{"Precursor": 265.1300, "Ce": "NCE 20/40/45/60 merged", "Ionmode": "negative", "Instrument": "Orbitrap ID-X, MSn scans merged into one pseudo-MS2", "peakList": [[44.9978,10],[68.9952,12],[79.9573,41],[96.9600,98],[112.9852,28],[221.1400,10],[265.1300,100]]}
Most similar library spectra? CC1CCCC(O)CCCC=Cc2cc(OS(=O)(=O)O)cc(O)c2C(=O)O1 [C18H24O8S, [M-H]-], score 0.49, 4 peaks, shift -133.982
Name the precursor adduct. [M-H]-
Neutral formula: C12H18N4O3
Which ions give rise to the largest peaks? 221.1400 C11H17N4O-; 44.9978 CHO2-
What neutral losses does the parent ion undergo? CO2 (carbon dioxide) to 221.1400
Give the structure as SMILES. COc1ccnc(N2CCN(C(C)C(=O)O)CC2)n1
